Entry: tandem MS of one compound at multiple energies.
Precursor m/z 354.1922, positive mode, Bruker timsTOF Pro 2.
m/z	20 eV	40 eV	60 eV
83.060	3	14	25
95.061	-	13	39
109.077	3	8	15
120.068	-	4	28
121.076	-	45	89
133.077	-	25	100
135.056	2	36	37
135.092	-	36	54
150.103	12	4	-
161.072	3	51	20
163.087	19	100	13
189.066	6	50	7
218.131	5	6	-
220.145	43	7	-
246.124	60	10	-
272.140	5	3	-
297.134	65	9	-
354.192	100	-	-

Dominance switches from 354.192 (C19H24N5O2+) to 133.077 (C8H9N2+) across the collision energy range.
adduct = [M+H]+
fragments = 297.134 C16H17N4O2+, 246.124 C13H16N3O2+, 220.145 C12H18N3O+, 189.066 C10H9N2O2+, 163.087 C9H11N2O+, 161.072 C9H9N2O+, 150.103 C8H12N3+, 135.092 C8H11N2+
formula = C19H23N5O2
smiles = Cc1ncccc1NC(=O)C1CCC(=O)N(C2CC2)C1c1nccn1C
